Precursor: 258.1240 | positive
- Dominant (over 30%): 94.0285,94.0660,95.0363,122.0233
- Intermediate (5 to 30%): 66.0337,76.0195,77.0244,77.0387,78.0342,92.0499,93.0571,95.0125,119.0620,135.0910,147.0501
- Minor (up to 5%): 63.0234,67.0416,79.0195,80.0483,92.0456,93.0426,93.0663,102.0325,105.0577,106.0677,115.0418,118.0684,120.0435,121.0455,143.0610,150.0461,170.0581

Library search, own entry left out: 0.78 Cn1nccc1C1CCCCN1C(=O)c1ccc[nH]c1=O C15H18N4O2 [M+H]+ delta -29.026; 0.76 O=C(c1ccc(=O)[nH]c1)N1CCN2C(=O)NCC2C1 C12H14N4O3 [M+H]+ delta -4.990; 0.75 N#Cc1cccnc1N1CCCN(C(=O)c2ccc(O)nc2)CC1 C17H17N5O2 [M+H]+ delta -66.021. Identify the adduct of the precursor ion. [M+H]+. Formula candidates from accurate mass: C14H15N3O2 (+1.2 ppm), C8H21Cl2N5 (-2.6 ppm), C7H12FN9O (+7.2 ppm), C6H20ClN7S (-8.6 ppm), C8H20ClN3O4 (+9.7 ppm); 17 CHNOPSFCl formulas within 10 ppm. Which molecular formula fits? C14H15N3O2. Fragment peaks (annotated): 122.0233 C6H4NO2+, 95.0363 C5H5NO+, 94.0285 C5H4NO+. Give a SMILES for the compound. c1(C(=O)N2CCn3cccc3C2C)ccc(O)nc1. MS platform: Bruker timsTOF Pro 2. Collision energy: 60 eV. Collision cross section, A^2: 165.6.
